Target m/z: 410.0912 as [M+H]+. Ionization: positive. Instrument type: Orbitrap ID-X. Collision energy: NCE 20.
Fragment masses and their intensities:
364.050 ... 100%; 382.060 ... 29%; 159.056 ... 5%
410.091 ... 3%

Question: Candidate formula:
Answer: C21H16ClN3O4
Question: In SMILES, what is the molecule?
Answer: CCOC(=O)c1c(Nc2ccccc2Cl)oc(C=C2C=Nc3ncccc32)c1O
Question: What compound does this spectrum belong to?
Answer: Cdc7-IN-1
